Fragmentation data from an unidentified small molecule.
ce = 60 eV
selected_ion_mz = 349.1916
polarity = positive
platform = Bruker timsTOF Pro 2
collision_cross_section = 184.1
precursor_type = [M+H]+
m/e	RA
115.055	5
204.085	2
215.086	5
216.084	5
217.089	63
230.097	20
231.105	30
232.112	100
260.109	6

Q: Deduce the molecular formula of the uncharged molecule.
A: C22H24N2O2
Q: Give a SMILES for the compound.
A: c1(-c2ccccc2)c(CC(=O)NC(C)CCO)c(C)nc2ccccc12
Q: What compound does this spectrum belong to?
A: N-(4-hydroxybutan-2-yl)-2-(2-methyl-4-phenylquinolin-3-yl)acetamide
